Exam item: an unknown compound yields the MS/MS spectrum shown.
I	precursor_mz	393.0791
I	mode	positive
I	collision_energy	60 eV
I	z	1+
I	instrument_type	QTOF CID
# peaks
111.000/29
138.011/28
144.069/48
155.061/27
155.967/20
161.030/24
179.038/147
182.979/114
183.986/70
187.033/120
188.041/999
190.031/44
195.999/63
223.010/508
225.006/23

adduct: [M+H]+
formula: C17H17ClN4O3S
smiles: C(c1csc(N(C(C)=O)c2ccc(Cl)cc2)n1)n1c(C(C)C)noc1=O
